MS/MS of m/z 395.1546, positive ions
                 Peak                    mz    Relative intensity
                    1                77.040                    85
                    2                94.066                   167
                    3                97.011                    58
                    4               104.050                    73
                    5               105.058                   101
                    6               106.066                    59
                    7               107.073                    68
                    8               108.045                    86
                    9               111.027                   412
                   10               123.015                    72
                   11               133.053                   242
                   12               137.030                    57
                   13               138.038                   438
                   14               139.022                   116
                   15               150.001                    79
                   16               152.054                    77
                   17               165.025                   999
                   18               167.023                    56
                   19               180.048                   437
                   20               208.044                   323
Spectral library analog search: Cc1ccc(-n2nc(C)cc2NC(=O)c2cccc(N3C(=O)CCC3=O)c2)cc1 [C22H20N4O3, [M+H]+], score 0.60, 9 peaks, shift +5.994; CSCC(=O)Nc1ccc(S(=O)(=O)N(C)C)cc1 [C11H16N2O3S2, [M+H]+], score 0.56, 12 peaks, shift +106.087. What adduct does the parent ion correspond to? [M+H]+. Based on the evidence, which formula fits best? C21H22N4O2S. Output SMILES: CSc1cc(C(=O)Nc2cc(-c3ccccc3C)nn2C)ccc1NC(C)=O. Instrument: Bruker timsTOF Pro 2. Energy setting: 60 eV. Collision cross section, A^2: 204.8.
